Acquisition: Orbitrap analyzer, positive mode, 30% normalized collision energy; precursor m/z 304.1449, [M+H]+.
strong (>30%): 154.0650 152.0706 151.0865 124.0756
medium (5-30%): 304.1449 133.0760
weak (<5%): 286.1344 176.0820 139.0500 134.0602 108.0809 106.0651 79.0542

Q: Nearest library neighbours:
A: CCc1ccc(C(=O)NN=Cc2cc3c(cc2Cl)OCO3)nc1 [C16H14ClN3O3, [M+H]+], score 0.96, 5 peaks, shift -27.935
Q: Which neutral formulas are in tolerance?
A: C19H17N3O (+1.5 ppm), C11H18F5N3O (+2.0 ppm), C9H23F2N5S2 (+4.4 ppm); 15 CHNOPSFCl formulas within 5 ppm
Q: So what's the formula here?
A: C19H17N3O
Q: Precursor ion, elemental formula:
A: C19H18N3O+
Q: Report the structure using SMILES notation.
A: CCc1ccc(C(=O)NN=Cc2cccc3ccccc23)nc1
